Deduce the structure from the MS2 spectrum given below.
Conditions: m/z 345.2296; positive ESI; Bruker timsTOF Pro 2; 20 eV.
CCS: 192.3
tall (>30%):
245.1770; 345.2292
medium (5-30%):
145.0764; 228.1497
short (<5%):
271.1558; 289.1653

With [M+H]+ as the ion type, we get M = 345.2296 - 1.0073 = 344.2223.
There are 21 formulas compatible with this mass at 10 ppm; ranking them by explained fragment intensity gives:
C19H28N4O2 +3.2 ppm, 100%
C10H30FN8O2P +2.9 ppm, 99%
C17H33N2O3P -1.6 ppm, 95%
Coverage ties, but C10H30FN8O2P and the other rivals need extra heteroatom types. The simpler C19H28N4O2 is right (+3.2 ppm; RDBE 8).
What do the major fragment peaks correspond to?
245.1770 C14H21N4+, loss of C5H8O2 (Boc group as isobutene + CO2)
228.1497 C14H18N3+, loss of C5H11NO2
145.0764 C9H9N2+, loss of C10H20N2O2
Pretty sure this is tert-butyl N-[1-({6-methylimidazo[1,2-a]pyridin-2-yl}methyl)piperidin-4-yl]carbamate, C19H28N4O2, SMILES C1CN(Cc2cn3cc(C)ccc3n2)CCC1NC(=O)OC(C)(C)C.
